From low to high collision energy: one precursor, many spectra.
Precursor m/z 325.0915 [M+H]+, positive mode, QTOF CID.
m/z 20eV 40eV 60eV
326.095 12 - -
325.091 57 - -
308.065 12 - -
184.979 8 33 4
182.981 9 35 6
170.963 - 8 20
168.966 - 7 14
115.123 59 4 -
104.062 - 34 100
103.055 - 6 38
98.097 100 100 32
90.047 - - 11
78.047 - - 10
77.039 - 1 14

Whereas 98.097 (C6H12N+) is the most intense fragment under gentle conditions, 104.062 (C8H8+) prevails under harsh ones.
- Assign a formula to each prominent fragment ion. 308.065 C15H19BrNO+, 182.981 C8H8Br+, 168.966 C7H6Br+, 115.123 C6H15N2+, 104.062 C8H8+, 103.055 C8H7+, 98.097 C6H12N+, 90.047 C7H6+
- What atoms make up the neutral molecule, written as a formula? C15H21BrN2O
- Give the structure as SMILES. C1(N)CCN(C(=O)CCc2ccccc2Br)C(C)C1
